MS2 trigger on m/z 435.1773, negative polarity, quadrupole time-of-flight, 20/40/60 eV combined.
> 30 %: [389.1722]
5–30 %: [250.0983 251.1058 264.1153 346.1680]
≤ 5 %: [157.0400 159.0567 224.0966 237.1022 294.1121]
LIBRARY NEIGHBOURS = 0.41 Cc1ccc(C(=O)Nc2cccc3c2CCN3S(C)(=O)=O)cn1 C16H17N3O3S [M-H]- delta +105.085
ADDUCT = [M+HCOO]-
CANDIDATE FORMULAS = C16H30F3O5P (+2.1 ppm), C21H22N6O2 (-3.4 ppm), C12H31ClN6O4S (-6.4 ppm); 103 CHNOPSFCl formulas within 10 ppm
FORMULA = C21H22N6O2
SMILES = Cn1ccnc1CNc1ccc(C(=O)Nc2ccc3c(c2)N(C(N)=O)CC3)cc1
